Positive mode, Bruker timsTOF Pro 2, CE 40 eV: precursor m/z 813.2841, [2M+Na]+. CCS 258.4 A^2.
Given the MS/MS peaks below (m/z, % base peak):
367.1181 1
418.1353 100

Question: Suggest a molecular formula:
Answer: C19H20F3N3O3
